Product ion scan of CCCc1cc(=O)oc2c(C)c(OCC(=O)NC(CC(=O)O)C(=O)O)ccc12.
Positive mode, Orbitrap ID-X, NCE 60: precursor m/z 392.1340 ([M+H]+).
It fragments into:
86.0234  16 | 88.0390  9 | 100.0390  9 | 105.0696  16 | 117.0696  11 | 130.0776  12 | 143.0854  12 | 145.1010  19 | 158.0725  13 | 173.0961  50 | 177.0546  14 | 190.0621  9 | 203.1066  25 | 218.0938  13 | 219.1016  100 | 231.1016  17
